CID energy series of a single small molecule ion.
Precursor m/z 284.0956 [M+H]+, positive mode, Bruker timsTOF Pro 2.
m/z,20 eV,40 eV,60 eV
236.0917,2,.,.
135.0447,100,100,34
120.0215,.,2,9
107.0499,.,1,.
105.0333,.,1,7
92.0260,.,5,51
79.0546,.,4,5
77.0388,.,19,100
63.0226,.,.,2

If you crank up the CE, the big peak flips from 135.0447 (C8H7O2+) to 77.0388 (C6H5+).
formula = C13H17NO4S
smiles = N(C(=O)c1ccccc1OC)C(CCSC)C(=O)O
name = 2-[(2-methoxyphenyl)formamido]-4-(methylsulfanyl)butanoic acid
